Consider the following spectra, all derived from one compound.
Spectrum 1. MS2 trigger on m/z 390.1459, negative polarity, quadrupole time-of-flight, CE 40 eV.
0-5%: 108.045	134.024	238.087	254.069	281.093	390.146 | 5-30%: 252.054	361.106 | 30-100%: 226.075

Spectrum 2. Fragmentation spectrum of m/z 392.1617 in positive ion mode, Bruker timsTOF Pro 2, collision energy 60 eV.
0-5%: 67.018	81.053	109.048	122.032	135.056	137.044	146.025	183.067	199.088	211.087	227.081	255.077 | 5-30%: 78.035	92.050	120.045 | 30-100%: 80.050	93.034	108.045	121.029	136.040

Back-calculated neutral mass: 391.1532 from 390.1459 as [M-H]-; 391.1544 from 392.1617 as [M+H]+.
Q: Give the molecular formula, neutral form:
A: C22H21N3O4
Q: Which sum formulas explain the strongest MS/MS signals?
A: from the [M-H]- precursor, 361.106 C20H15N3O4-, 226.075 C13H10N2O2-
Q: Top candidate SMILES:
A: CCOc1ccc(NC(=O)c2ccc(NC(=O)c3ccn(C)c(=O)c3)cc2)cc1
